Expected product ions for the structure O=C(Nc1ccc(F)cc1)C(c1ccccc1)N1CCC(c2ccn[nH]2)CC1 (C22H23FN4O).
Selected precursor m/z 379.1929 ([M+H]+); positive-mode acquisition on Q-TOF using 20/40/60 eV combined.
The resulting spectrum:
#	m/z	intensité [%]
1	81.0454	3
2	91.0548	19
3	95.0296	9
4	95.0609	4
5	121.0766	16
6	122.0405	21
7	135.0922	5
8	150.0353	30
9	150.1032	6
10	152.1187	17
11	200.0874	35
12	211.1235	2
13	228.0824	3
14	240.1499	97
15	379.1936	100
CCS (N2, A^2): 194.4
